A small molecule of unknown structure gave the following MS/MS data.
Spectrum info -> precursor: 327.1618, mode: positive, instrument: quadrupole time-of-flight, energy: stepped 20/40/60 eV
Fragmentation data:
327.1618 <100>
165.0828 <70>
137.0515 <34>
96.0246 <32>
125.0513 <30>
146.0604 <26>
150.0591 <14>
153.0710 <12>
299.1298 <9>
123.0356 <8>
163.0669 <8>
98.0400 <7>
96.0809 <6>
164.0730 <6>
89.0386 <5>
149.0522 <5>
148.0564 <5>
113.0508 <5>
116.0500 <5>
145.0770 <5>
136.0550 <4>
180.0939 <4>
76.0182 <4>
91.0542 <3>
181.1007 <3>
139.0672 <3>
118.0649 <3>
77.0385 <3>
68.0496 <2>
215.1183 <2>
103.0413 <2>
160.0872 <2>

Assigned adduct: [M+H]+. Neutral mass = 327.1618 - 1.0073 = 326.1545 Da.
Got 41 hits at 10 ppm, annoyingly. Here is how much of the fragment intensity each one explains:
C18H19FN4O +0.7 ppm, 97%
C15H20F2N4O2 -2.8 ppm, 95%
C16H24FN2O2P -4.4 ppm, 93%
C15H23FN4OS -9.6 ppm, 96%
m/z 299.1298 cannot arise from C15H23FN4OS, but from C18H19FN4O it is readily C16H16FN4O+.
C18H19FN4O is favoured by the fragmentation data (+0.7 ppm; RDBE 11).
Product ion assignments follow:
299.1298 C16H16FN4O+, loss of ethylene (C2H4)
165.0828 C9H10FN2+, loss of C9H10N2O
150.0591 C8H7FN2+, loss of C10H13N2O
146.0604 C9H8NO+, loss of C9H12FN3
137.0515 C7H6FN2+, loss of C11H14N2O
125.0513 C6H6FN2+, loss of C12H14N2O
96.0246 C5H3FN+, loss of C13H17N3O
Q: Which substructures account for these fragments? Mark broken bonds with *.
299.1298 *C(CN(*)c1ncccc1F)NCc1ccc(C#N)c(OC)c1
165.0828 *C1CCN(c2ncccc2F)C1
150.0591 *CCN(C*)c1ncccc1F
146.0604 *Cc1ccc(C#N)c(OC)c1
With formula C18H19FN4O, the structure that explains the spectrum is COc1cc(CNC2CCN(c3ncccc3F)C2)ccc1C#N.
